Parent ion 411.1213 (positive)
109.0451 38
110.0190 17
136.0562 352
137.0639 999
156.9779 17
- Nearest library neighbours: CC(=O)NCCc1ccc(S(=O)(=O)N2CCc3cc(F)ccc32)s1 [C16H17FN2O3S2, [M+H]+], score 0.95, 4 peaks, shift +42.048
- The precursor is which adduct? [M+H]+
- What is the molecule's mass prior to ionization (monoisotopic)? 410.1134
- Give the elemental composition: C19H23FN2O3S2
- Which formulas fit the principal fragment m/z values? 136.0562 C8H7FN+; 109.0451 C7H6F+
- For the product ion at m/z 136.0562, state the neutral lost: C11H17NO3S2
- Motif-indicating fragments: 109.0451 = fluorobenzyl
- Rings/DBs: 9
- Which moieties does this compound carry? amide; aniline nitrogen; sulfonamide; benzene ring; thiophene; aryl fluoride
- Please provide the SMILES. CC(C)(C)C(=O)NCCc1ccc(S(=O)(=O)N2CCc3cc(F)ccc32)s1
- Any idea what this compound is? N-(2-{5-[(5-fluoro-2,3-dihydro-1H-indol-1-yl)sulfonyl]thiophen-2-yl}ethyl)-2,2-dimethylpropanamide
- Instrument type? Bruker timsTOF Pro 2
- Energy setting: 40 eV
- CCS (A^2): 198.5
